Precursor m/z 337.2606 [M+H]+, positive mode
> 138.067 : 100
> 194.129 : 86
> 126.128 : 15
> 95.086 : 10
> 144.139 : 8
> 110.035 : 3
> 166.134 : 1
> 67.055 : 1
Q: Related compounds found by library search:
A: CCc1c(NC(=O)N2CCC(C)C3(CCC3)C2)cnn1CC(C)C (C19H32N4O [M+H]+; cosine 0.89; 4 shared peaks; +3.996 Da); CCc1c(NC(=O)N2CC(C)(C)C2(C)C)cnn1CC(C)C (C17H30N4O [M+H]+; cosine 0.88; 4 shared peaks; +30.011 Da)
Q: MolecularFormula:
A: C18H32N4O2
Q: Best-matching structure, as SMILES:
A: CCc1c(NC(=O)N(C)CC2CCCCC2O)cnn1CC(C)C
Q: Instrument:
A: Bruker timsTOF Pro 2
Q: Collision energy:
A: 40 eV
Q: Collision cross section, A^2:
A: 188.4
